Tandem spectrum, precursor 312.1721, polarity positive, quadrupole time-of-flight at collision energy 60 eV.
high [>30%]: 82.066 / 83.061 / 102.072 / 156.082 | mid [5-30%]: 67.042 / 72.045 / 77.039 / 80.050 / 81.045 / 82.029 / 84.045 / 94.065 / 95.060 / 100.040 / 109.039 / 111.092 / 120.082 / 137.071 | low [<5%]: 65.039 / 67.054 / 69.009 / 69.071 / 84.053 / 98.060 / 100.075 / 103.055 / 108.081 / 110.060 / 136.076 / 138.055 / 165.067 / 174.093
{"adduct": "[M+H]+", "neutral_mass": "311.1645", "formula": "C15H22FN3O3", "fragments": "102.072 C5H9FN+, 83.061 C4H7N2+, 82.066 C5H8N+", "groups": "amide, alcohol, pyrrolidine", "smiles": "O=C(CCc1nc(C2CCCC2)no1)N1CC(F)CC1CO"}
